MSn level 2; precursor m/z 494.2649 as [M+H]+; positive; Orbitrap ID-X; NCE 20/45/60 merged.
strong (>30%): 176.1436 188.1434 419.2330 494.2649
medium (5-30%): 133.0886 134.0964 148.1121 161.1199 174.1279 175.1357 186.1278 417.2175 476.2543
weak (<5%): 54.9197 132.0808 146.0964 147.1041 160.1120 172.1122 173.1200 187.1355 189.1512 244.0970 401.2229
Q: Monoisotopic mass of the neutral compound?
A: 493.2577
Q: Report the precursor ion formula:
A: C28H36N3O5+
Q: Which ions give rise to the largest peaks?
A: 419.2330 C26H31N2O3+, 188.1434 C13H18N+, 176.1436 C12H18N+
Q: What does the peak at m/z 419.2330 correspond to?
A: C26H31N2O3+
Q: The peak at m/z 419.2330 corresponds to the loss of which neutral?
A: C2H5NO2
Q: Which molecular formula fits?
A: C28H35N3O5
Q: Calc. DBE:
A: 13
Q: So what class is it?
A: Organoheterocyclic compounds > Azaspirodecane derivatives
Q: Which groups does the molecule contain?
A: lactam; alcohol; tertiary amine; benzene ring; piperidine; piperazine; pyrrolidine
Q: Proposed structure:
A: CC1(C)C=COc2c(ccc3c2NC(=O)C32CC34CN5CCC(C)(O)C5(CC3C2(C)C)C(=O)N4C)O1
Q: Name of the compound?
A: Paraherquamide
